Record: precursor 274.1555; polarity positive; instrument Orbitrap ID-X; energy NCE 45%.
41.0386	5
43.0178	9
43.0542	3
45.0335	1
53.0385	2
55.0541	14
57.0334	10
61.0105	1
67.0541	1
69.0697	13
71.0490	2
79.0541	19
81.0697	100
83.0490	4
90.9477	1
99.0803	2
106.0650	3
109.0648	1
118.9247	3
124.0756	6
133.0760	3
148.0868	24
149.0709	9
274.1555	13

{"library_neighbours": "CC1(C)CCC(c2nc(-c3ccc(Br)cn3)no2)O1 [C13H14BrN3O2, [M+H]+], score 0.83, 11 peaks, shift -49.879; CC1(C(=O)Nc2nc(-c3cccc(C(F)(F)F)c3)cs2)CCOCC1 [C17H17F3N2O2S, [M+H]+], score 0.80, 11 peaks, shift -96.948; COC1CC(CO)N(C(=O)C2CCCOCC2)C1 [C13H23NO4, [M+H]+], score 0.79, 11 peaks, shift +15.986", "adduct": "[M+H]+", "candidate_formulas": "C15H19N3O2 (+1.8 ppm), C13H24NO3P (-4.2 ppm), C10H20ClN7 (+5.0 ppm); 9 CHNOPSFCl formulas within 5 ppm", "formula": "C15H19N3O2", "fragments": "149.0709 C8H9N2O+; 148.0868 C8H10N3+; 81.0697 C6H9+; 79.0541 C6H7+; 69.0697 C5H9+; 57.0334 C3H5O+; 55.0541 C4H7+; 43.0178 C2H3O+", "groups": "pyridine", "smiles": "Cc1cc(C)nc(-c2noc(C3CCCOCC3)n2)c1"}
